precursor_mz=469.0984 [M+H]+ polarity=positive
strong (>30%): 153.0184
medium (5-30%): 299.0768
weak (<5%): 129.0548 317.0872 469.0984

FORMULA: C20H20O13
NEUTRAL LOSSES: C7H4O4 (a galloyl unit) to 317.0872
CLASS: Benzenoids > Benzene and substituted derivatives > Benzoic acids and derivatives
SMILES: O=C(OCC1OCC(OC(=O)c2cc(O)c(O)c(O)c2)C(O)C1O)c1cc(O)c(O)c(O)c1
NAME: Ginnalin a
MAIN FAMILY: Sapindaceae
INSTRUMENT: Orbitrap ID-X
COLLISION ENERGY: 15% (normalized)
